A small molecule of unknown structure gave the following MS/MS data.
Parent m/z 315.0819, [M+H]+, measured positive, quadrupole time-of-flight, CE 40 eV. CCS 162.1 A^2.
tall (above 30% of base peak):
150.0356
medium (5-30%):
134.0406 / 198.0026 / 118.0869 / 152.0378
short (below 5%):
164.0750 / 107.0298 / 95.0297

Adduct [M+H]+ -> M = 315.0819 - 1.0073 = 314.0746 Da
Only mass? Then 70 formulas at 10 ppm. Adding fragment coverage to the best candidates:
C13H13ClF2N4O +0.1 ppm, 100%
C12H13F2N4O2P +0.7 ppm, 100%
C11H9F3N6O2 +2.3 ppm, 100%
C13H15FN2O4S +3.1 ppm, 100%
C13H18N2O3S2 -4.0 ppm, 98%
C13H15FN2O4S or C11H9F3N6O2? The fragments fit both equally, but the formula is C13H15FN2O4S (+3.1 ppm, RDBE 7).
Identify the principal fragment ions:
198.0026 C8H5FNO2S+, loss of C5H11NO2
152.0378 C4H10NO3S+, loss of C9H6FNO
134.0406 C8H5FN+, loss of C5H11NO4S
118.0869 C5H12NO2+, loss of C8H4FNO2S
Fragment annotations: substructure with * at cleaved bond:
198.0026 *S(=O)(=O)c1c[nH]c2cccc(F)c12
152.0378 *C(=O)C(C)N(C)S(*)(=O)=O
134.0406 *c1c[nH]c2cccc(F)c12
118.0869 *N(C)C(C)C(=O)OC
The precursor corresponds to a C13H15FN2O4S species with structure [nH]1cc(S(=O)(=O)N(C)C(C)C(=O)OC)c2c(F)cccc12.
